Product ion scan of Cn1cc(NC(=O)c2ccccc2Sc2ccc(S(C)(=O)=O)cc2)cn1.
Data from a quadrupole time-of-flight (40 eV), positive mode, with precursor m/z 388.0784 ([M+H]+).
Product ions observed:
{"peak_list": [[184.0350, 9, "C12H8S+"], [212.0300, 100], [291.0152, 12, "C14H11O3S2+"]]}
